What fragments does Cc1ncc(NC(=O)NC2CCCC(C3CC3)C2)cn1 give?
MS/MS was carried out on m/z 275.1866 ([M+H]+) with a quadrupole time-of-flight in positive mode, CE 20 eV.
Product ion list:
- 275.187:100 C15H23N4O+
- 136.051:72 C6H6N3O+
- 110.072:27 C5H8N3+
- 140.144:7 C9H18N+
- 123.118:6 C9H15+
- 81.071:4 C6H9+
- 138.067:3 C6H8N3O+
